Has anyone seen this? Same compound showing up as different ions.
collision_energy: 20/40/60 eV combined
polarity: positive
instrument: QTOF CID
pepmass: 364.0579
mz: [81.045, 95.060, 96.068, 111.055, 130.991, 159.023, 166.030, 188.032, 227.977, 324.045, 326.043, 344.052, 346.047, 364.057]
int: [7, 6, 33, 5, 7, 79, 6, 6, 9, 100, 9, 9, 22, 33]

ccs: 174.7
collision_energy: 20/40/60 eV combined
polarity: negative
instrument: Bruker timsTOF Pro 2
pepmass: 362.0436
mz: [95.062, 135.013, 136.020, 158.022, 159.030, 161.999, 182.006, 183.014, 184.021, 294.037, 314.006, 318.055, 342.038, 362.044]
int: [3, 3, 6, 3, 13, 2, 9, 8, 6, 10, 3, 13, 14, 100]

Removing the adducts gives 363.0506 from 364.0579 as [M+H]+; 363.0509 from 362.0436 as [M-H]-.
Assigned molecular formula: C13H12F3N3O4S
What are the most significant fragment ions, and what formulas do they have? from the [M+H]+ precursor, 346.047 C13H11F3N3O3S+, 344.052 C13H12F2N3O4S+, 324.045 C13H11FN3O4S+, 227.977 C8H3FNO4S+, 96.068 C5H8N2+
Assigned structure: CCn1cc(S(=O)(=O)Nc2ccc(C(=O)O)c(C(F)(F)F)c2)cn1
